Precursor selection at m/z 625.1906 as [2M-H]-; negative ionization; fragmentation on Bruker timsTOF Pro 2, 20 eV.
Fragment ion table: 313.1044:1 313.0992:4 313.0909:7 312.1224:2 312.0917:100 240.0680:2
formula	C14H19NO5S
smiles	C1CC1(C(=O)O)N(CC)S(=O)(=O)c1cccc(OCC)c1
